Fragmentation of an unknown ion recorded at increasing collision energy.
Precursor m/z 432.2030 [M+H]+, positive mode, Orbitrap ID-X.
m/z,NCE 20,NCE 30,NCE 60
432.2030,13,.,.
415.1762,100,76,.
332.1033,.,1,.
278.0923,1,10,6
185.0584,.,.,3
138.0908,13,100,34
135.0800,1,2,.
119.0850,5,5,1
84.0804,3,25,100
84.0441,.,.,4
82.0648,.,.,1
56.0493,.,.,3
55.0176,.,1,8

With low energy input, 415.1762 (C24H23N4O3+) is the prominent product ion; with high energy input, 84.0804 (C5H10N+) is.
FORMULA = C24H25N5O3
SMILES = C1CC(n2nc(-c3ccc(Oc4ccccc4)cc3)c(C(N)=O)c2N)CN(C(=O)C=C)C1
NAME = Btk inhibitor 2
